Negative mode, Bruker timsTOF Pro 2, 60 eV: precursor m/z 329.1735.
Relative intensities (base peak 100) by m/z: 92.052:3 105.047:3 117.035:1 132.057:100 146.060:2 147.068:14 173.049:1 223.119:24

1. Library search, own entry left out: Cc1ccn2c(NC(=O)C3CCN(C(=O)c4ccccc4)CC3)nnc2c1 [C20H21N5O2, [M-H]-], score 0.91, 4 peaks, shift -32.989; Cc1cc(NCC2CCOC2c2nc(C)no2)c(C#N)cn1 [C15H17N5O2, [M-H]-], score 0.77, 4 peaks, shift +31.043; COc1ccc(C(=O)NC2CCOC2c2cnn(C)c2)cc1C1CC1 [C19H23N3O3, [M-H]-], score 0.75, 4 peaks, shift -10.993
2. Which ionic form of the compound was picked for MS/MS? [M-H]-
3. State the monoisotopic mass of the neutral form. 330.1804
4. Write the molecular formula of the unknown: C16H22N6O2
5. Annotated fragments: 147.068 C7H7N4-, 132.057 C7H6N3-
6. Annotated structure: n1nc2cc(C)ccn2c1NC(=O)C1CCN(C(=O)N(C)C)CC1
7. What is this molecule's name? N1,N1-dimethyl-N4-{7-methyl-[1,2,4]triazolo[4,3-a]pyridin-3-yl}piperidine-1,4-dicarboxamide
